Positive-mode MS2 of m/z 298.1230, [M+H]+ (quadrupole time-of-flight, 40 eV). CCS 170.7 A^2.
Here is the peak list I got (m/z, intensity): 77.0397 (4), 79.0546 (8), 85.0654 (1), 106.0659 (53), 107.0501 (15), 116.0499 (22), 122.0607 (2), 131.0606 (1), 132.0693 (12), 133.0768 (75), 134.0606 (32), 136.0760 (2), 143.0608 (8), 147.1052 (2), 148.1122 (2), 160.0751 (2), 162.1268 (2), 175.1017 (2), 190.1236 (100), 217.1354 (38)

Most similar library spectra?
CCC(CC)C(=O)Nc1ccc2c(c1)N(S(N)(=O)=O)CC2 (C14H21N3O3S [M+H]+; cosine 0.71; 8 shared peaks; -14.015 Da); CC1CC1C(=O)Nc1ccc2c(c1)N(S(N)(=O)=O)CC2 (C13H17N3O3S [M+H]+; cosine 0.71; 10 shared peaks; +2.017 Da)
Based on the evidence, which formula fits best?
C13H19N3O3S
Fragment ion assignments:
217.1354 C13H17N2O+; 190.1236 C12H16NO+; 143.0608 C9H7N2+; 134.0606 C8H8NO+; 133.0768 C8H9N2+; 132.0693 C8H8N2+; 116.0499 C8H6N+; 106.0659 C7H8N+
If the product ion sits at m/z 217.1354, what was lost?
H3NO2S
Degree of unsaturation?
6
2D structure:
CC(C)(C)C(=O)Nc1ccc2c(c1)N(S(N)(=O)=O)CC2
Name:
2,2-dimethyl-N-(1-sulfamoyl-2,3-dihydro-1H-indol-6-yl)propanamide
